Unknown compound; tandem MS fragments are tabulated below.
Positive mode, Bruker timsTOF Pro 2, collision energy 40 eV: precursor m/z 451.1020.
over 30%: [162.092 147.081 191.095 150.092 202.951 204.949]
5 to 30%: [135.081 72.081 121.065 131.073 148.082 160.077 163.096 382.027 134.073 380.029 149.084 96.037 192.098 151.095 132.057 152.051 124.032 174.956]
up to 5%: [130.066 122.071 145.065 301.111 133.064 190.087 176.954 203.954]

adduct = [M+H]+
formula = C21H24BrFN2O3
smiles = COc1ccc(C(CNC(=O)COc2ccc(F)cc2Br)N2CCCC2)cc1
name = 2-(2-bromo-4-fluorophenoxy)-N-[2-(4-methoxyphenyl)-2-(pyrrolidin-1-yl)ethyl]acetamide
